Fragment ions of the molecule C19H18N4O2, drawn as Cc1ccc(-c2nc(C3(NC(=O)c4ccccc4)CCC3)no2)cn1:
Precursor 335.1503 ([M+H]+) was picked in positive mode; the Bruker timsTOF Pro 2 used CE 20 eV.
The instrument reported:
	335.1509[18] C19H19N4O2+
	214.0982[30] C12H12N3O+
	174.0920[19] C11H12NO+
	162.0670[30] C8H8N3O+
	120.0447[2] C7H6NO+
	105.0341[100] C7H5O+
	77.0393[5] C6H5+
